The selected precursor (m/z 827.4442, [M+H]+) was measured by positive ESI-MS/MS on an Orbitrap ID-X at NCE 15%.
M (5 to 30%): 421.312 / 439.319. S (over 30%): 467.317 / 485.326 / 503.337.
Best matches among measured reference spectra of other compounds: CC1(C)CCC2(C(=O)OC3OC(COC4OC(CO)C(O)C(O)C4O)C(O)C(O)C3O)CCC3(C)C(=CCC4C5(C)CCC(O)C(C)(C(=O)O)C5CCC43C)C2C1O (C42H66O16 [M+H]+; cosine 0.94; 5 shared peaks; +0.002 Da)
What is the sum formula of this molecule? C42H66O16
Sum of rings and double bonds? 10
What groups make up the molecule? carboxylic acid; ester; alcohol; glycoside
Any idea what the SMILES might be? CC1CCC2(C(=O)OC3OC(COC4OC(CO)C(O)C(O)C4O)C(O)C(O)C3O)CCC3(C)C(=CCC4C5(C)CCC(O)C(C)(C(=O)O)C5CCC43C)C2C1(C)O
